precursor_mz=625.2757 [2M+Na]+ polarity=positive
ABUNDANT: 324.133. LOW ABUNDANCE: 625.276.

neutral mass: 301.1426
formula: C16H19N3O3
instrument: Bruker timsTOF Pro 2
collision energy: 20 eV
ccs: 232.3
